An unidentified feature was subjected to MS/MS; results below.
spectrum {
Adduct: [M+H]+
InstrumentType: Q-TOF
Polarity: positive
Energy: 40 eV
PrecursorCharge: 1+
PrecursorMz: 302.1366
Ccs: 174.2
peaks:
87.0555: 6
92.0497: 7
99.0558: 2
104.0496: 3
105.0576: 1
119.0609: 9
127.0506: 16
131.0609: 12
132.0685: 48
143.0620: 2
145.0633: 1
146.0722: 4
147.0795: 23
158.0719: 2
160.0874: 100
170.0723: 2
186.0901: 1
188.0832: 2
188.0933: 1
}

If [M+H]+ is correct, the neutral compound is 302.1366 - 1.0073 = 301.1293 Da.
33 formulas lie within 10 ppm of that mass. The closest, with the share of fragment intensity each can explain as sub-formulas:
C10H16FN7O3 -1.8 ppm, 98%
C13H15N7O2 +2.0 ppm, 99%
C11H20N5O3P -3.5 ppm, 97%
C8H15F4N7O +6.3 ppm, 77%
C10H19N7O2S -9.2 ppm, 96%
Rather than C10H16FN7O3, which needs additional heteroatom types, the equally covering C13H15N7O2 is selected (+2.0 ppm, RDBE 10).
Fragment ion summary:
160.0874 C9H10N3+, loss of C4H6N4O2
132.0685 C8H8N2+, loss of C5H8N5O2
131.0609 C8H7N2+, loss of C5H9N5O2
127.0506 C5H7N2O2+, loss of C8H9N5
119.0609 C7H7N2+, loss of C6H9N5O2
Substructure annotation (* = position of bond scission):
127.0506 *CC(=O)N1CCNC1=O
Verdict: O=C(CNc1cccc(-n2nnnc2C)c1)N1CCNC1=O (formula C13H15N7O2).
